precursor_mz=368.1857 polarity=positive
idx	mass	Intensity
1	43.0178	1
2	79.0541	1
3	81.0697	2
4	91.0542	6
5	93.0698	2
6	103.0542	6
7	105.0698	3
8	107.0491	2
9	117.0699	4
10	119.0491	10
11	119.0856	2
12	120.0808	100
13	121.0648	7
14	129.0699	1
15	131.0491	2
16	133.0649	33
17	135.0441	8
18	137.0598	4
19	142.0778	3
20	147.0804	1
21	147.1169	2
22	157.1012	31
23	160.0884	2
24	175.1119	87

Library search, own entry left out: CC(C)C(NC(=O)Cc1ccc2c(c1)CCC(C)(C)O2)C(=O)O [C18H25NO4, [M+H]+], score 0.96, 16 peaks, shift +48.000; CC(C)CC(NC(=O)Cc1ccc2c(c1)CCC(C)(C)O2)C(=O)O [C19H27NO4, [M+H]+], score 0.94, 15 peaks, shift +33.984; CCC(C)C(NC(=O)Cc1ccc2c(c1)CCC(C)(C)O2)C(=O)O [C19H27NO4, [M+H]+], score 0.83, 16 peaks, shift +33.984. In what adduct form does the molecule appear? [M+H]+. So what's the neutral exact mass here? 367.1784. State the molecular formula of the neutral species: C22H25NO4. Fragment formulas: 175.1119 C12H15O+, 133.0649 C9H9O+, 120.0808 C8H10N+. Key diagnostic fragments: 120.0808 = phenylalanine immonium, 91.0542 = benzyl/tropylium. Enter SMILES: CC1(C)CCc2cc(CC(=O)NC(Cc3ccccc3)C(=O)O)ccc2O1. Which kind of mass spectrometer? Orbitrap ID-X. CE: NCE 60.
